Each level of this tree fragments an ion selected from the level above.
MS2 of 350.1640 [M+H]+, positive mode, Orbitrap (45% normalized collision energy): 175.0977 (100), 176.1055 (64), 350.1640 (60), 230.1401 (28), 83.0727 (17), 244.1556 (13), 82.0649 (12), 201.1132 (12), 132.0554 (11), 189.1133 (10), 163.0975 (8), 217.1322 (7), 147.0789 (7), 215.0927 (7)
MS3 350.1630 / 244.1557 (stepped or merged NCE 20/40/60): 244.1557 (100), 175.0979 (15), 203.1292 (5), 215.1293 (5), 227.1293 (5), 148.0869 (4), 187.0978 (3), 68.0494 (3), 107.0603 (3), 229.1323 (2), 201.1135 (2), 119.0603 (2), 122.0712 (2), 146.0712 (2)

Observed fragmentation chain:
C16H24N5O2S+, minus C3H6O2S gives C13H18N5+
Formula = C16H23N5O2S
Smiles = Cc1cc(N2CCC(N(C)S(=O)(=O)C3CC3)C2)n2nc(C)cc2n1
